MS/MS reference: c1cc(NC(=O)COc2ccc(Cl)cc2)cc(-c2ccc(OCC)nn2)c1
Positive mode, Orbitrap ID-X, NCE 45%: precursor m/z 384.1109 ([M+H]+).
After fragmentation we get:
228.077  100 <C12H10N3O2+>
256.108  87 <C14H14N3O2+>
141.010  19 <C7H6ClO+>
356.079  18 <C18H15ClN3O3+>
187.074  17 <C10H9N3O+>
200.082  14 <C11H10N3O+>
188.082  11 <C10H10N3O+>
229.085  10
215.105  8
186.079  6
384.111  5 <C20H19ClN3O3+>
113.015  4 <C6H6Cl+>
242.092  4 <C13H12N3O2+>
214.110  4
185.071  3 <C11H9N2O+>
